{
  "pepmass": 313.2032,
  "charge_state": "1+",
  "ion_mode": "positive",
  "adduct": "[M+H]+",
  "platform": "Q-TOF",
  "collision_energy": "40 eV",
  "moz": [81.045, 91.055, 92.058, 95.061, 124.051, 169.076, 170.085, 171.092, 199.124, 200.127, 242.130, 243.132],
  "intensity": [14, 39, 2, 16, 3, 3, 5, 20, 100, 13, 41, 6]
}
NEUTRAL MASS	312.1950
PRECURSOR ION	C18H25N4O+
NEUTRAL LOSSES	C4H9N (pyrrolidine) to 242.130
FORMULA	C18H24N4O
RDBE	9
SMILES	C(CCn1ccnc1CNC(=O)N1CCCC1)c1ccccc1
